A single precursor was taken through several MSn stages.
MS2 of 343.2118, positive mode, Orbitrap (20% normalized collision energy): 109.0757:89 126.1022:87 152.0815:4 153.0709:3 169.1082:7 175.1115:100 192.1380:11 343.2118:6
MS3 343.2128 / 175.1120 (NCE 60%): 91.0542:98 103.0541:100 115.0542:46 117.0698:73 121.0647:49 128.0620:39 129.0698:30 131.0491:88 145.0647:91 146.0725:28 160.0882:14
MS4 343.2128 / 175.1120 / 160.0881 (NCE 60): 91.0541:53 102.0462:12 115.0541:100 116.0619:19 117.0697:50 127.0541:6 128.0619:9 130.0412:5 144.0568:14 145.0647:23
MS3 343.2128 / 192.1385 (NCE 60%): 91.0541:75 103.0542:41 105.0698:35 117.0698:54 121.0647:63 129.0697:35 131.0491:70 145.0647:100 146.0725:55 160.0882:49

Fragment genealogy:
C19H27N4O2+, minus C7H12N4O gives C12H15O+, minus CH3 gives C11H12O+
C19H27N4O2+, minus C7H9N3O gives C12H18NO+
{"adduct": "[M+H]+", "formula": "C19H26N4O2", "smiles": "COc1cccc2c1CCCC(NC(=O)NCCc1cnn(C)c1)C2"}
